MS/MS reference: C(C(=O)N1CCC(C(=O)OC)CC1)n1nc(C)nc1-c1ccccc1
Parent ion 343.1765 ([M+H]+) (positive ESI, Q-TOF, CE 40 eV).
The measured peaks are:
strong (>30%): 343.177 [C18H23N4O3+] 156.103 [C8H14NO2+] 142.087 [C7H12NO2+] 82.066 [C5H8N+]
medium (5-30%): 200.083 [C11H10N3O+] 172.088 [C10H10N3+] 131.061 113.060 [C6H9O2+]
Ion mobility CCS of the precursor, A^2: 187.9
